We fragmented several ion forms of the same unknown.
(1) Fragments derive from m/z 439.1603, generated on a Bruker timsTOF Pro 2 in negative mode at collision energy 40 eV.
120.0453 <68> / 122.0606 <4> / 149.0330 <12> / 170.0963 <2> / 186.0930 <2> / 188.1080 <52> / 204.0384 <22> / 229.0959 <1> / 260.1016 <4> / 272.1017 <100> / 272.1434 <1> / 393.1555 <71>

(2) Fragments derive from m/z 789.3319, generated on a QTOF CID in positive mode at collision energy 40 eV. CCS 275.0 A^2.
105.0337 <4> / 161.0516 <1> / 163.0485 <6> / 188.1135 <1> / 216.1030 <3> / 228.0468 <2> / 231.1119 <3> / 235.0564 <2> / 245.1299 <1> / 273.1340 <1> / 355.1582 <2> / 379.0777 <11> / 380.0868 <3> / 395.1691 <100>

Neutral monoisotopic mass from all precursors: 394.1621 from 439.1603 as [M+HCOO]-, 394.1623 from 789.3319 as [2M+H]+.
State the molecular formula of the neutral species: C19H21F3N4O2. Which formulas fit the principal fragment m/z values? from the [2M+H]+ precursor, 395.1691 C19H22F3N4O2+, 105.0337 C7H5O+. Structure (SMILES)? Cn1cc(CNC(=O)C2CCN(C(=O)c3ccccc3)CC2)c(C(F)(F)F)n1.
